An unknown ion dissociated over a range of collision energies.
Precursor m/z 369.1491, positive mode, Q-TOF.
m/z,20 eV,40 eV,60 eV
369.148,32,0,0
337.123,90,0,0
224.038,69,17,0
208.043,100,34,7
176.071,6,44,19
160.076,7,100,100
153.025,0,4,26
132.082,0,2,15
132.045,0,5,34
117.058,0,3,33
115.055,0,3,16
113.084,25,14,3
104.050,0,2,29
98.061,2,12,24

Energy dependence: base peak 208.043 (C10H10NO2S+) at low CE -> 160.076 (C10H10NO+) at high CE.
Q: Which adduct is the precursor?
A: [M+H]+
Q: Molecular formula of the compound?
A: C17H24N2O5S
Q: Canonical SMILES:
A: C1(COC)CC(OC)CN1S(=O)(=O)c1ccc(N2CCCC2=O)cc1
